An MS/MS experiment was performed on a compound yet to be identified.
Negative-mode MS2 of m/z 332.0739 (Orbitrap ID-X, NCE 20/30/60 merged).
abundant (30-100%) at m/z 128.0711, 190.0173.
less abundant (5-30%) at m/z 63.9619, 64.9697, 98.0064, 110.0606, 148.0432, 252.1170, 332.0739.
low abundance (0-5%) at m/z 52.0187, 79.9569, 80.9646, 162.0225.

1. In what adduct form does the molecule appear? [M-H]-
2. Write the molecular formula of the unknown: C12H19N3O4S2
3. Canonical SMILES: Cc1csc(C(C)NS(=O)(=O)N2CCCC(C(=O)O)C2)n1
